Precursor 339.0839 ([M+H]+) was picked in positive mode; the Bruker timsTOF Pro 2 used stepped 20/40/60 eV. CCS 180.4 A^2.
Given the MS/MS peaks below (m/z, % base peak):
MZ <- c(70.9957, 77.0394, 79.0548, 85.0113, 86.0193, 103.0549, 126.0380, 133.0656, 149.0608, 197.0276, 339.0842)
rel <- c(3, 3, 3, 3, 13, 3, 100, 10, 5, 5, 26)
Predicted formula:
C15H18N2O3S2
Molecular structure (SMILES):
Cc1nc(CNS(=O)(=O)c2ccc3c(c2)CC(C)O3)sc1C
